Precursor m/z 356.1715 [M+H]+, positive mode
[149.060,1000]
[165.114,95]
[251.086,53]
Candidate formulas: C18H21N5O3 (-0.6 ppm), C18H29NO2S2 (+0.7 ppm), C15H25ClF3N3O (+1.1 ppm), C15H31Cl2N3S (+7.5 ppm); 46 CHNOPSFCl formulas within 10 ppm. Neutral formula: C18H21N5O3. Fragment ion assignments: 165.114 C8H13N4+, 149.060 C9H9O2+. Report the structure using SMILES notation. c1(CNC(=O)N2CCN(c3ncccn3)CC2)ccc2c(c1)OCCO2. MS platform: Bruker timsTOF Pro 2. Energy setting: 20 eV. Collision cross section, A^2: 172.3.
